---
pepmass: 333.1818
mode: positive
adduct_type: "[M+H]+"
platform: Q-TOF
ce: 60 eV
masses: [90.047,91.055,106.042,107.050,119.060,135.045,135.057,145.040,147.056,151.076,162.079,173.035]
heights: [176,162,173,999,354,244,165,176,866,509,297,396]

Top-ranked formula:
C18H24N2O4
Functional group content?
methoxy; benzene ring
SMILES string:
COc1ccc(Cc2noc(C3CCOC3C(C)C)n2)cc1OC
